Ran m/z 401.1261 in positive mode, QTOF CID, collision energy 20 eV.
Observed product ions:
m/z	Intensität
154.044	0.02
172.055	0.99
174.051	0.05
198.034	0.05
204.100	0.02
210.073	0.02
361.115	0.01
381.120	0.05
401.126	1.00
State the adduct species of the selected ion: [M+H]+
Anyone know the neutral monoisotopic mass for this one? 400.1181
Looking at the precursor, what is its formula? C17H20F3N4O2S+
What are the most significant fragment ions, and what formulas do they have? 381.120 C17H19F2N4O2S+
Fragment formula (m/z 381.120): C17H19F2N4O2S+
Which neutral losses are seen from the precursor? FH (hydrogen fluoride) to 381.120
Which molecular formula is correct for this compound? C17H19F3N4O2S
Ring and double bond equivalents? 9
Substructures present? urea; benzene ring; trifluoromethyl
Structure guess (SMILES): c1cc(C(C)CNC(=O)Nc2nnc(C3CCCO3)s2)ccc1C(F)(F)F
